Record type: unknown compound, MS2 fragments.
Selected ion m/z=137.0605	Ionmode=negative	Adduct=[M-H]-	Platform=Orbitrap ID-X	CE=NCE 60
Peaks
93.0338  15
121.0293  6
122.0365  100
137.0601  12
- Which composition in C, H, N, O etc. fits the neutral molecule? C8H10O2
- Identify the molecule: 4-Ethylcatechol
- Resolved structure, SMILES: CCc1ccc(O)c(O)c1
